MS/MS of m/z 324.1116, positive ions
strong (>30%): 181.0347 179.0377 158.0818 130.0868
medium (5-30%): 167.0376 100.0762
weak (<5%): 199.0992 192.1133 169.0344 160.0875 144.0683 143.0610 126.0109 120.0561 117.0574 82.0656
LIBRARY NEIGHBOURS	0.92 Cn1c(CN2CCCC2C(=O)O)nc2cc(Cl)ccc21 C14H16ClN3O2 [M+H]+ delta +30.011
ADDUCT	[M+H]+
NEUTRAL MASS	323.1037
FORMULA	C15H18ClN3O3
FRAGMENTS	179.0377 C9H8ClN2+; 167.0376 C8H8ClN2+; 158.0818 C7H12NO3+; 144.0683 C9H8N2+; 130.0868 C6H12NO2+; 100.0762 C5H10NO+; 82.0656 C5H8N+
RDBE	8
SMILES	COC(=O)C1CC(O)CN1Cc1nc2cc(Cl)ccc2n1C
INSTRUMENT	Bruker timsTOF Pro 2
COLLISION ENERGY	40 eV
CCS	174.9
